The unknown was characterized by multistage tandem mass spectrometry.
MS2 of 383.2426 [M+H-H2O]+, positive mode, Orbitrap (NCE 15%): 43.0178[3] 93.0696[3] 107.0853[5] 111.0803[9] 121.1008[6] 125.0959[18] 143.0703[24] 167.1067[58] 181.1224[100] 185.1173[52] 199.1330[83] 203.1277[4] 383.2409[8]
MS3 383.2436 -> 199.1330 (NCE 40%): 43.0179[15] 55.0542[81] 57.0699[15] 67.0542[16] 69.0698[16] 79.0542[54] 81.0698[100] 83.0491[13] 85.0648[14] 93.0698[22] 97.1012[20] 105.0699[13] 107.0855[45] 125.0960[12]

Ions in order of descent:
C21H35O6+ -(C10H16O3)-> C11H19O3+
Composition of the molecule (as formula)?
C21H36O7
Chemical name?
Bonactin
Output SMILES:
CCC(O)CC1CCC(C(C)C(=O)OC(C)CC2CCC(C(C)C(=O)O)O2)O1
